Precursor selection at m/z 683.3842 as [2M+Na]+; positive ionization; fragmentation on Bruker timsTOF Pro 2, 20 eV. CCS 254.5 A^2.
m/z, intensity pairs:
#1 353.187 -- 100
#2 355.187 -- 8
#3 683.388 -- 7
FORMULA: C16H30N2O3S
FRAGMENTS: 353.187 C16H30N2NaO3S+
